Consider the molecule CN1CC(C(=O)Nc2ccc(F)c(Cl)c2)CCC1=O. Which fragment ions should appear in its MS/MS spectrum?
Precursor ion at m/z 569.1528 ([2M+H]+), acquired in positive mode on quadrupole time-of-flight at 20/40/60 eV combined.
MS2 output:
intense (over 30%): 285.080 | moderate (5 to 30%): 112.075
CCS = 213.2
